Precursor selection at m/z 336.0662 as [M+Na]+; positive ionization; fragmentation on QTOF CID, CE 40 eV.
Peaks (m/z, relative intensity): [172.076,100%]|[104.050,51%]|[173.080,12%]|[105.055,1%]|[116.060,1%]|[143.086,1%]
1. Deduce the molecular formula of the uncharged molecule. C17H15NO3S
2. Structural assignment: Cc1oc(-c2ccccc2)nc1CS(=O)(=O)c1ccccc1
